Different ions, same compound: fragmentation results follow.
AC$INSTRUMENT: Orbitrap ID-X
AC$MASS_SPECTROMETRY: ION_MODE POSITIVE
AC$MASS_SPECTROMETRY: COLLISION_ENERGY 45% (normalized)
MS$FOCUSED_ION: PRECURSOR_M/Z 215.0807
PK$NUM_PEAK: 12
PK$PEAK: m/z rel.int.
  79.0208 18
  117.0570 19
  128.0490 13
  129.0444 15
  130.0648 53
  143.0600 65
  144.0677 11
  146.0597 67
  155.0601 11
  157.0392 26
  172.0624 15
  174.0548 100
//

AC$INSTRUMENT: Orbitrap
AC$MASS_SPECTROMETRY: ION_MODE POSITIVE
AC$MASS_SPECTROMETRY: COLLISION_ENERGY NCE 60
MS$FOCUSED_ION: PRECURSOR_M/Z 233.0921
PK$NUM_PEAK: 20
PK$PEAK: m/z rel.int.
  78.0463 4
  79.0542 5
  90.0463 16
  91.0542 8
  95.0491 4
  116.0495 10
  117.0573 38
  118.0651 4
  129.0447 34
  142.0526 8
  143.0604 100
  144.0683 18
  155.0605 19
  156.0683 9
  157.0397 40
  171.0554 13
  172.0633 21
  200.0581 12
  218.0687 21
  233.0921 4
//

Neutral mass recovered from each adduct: 232.0840 from 215.0807 as [M+H-H2O]+, 232.0848 from 233.0921 as [M+H]+.
What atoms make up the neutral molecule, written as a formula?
C12H12N2O3
Top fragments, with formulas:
from the [M+H]+ precursor, 218.0687 C11H10N2O3+, 172.0633 C10H8N2O+, 157.0397 C9H5N2O+, 155.0605 C10H7N2+, 143.0604 C9H7N2+
Deduced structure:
c1(OC)ccc(C)cc1-n1ccc(C(=O)O)n1
